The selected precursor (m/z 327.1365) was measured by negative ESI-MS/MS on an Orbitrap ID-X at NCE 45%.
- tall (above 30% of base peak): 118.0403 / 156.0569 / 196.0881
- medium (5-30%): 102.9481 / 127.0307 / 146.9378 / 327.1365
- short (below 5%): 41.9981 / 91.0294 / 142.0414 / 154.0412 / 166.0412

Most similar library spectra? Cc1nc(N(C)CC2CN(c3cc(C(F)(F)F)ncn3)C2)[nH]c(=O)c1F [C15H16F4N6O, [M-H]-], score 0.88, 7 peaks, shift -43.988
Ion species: [M-H]-
Uncharged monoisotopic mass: 328.1448
Which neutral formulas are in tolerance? C11H17F5N6 (+0.9 ppm), C9H25N6O3PS (-2.7 ppm), C16H17FN6O (-3.1 ppm); 25 CHNOPSFCl formulas within 5 ppm
MolecularFormula: C16H17FN6O
For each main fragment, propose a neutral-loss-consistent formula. 166.0412 C10H4N3-, 156.0569 C9H6N3-, 127.0307 C8H3N2-
Which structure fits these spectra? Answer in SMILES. Cc1nc(N(C)CC2CN(c3ccc(C#N)cn3)C2)[nH]c(=O)c1F
